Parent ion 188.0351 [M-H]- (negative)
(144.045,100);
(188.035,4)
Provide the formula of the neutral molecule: C10H7NO3. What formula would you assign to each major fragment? 144.045 C9H6NO-. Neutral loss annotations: CO2 (carbon dioxide) to 144.045. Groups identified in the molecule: carboxylic acid; phenol; benzene ring; pyridine. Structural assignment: O=C(O)c1ccc2cccnc2c1O. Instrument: Orbitrap ID-X. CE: NCE 30.
